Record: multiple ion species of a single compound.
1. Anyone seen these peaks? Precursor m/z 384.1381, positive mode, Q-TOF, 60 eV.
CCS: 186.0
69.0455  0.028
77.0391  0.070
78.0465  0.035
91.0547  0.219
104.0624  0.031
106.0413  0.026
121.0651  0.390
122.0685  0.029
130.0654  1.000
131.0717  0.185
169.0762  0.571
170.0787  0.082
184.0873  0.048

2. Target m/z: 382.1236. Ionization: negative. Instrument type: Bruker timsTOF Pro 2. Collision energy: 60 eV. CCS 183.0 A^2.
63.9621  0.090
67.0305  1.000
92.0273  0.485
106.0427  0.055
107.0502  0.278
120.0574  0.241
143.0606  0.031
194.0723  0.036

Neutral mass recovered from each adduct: 383.1308 from 384.1381 as [M+H]+, 383.1309 from 382.1236 as [M-H]-.
{"formula": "C20H21N3O3S", "fragments": "from the [M-H]- precursor, 120.0574 C6H6N3-; 107.0502 C7H7O-; 106.0427 C5H4N3-; 67.0305 C3H3N2-; 63.9621 O2S-", "smiles": "COc1cccc(CS(=O)(=O)N2CC(n3ccnc3)Cc3ccccc32)c1"}
